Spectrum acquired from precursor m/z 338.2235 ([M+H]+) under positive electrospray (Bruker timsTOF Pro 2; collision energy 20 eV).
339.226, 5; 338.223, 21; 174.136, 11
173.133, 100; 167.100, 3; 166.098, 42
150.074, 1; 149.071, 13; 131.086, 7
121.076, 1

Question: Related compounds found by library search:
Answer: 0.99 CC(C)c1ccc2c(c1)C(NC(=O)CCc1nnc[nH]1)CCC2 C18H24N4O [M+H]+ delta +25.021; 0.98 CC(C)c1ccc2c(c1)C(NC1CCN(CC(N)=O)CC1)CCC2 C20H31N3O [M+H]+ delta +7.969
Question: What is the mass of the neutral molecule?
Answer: 337.2154
Question: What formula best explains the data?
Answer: C21H27N3O
Question: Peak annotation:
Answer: 173.133 C13H17+, 166.098 C8H12N3O+, 149.071 C8H9N2O+
Question: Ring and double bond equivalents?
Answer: 10
Question: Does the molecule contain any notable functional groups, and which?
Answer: amide; benzene ring; pyrazole
Question: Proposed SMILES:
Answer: c1(C(C)C)ccc2c(c1)C(NC(=O)C1CC1c1cnn(C)c1)CCC2
